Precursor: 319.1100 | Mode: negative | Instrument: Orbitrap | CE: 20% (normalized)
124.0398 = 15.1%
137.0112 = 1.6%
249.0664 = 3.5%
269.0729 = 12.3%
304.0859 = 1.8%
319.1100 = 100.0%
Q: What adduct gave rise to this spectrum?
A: [M-H]-
Q: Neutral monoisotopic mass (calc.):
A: 320.1172
Q: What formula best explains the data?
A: C16H17FN2O4
Q: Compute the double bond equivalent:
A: 9
Q: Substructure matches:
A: amide; methoxy; benzene ring; pyridine; aryl fluoride
Q: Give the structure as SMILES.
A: COc1ccc(C(C)NC(=O)c2c[nH]c(=O)cc2OC)cc1F
